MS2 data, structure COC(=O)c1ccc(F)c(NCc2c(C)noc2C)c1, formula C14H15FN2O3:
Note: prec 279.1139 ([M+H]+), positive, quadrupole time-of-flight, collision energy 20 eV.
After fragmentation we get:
w [0-5%]: m/z 219.094 [C12H12FN2O+]
m [5-30%]: m/z 110.061 227.082
s [30-100%]: m/z 247.088 [C13H12FN2O2+]
Collision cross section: 162.4
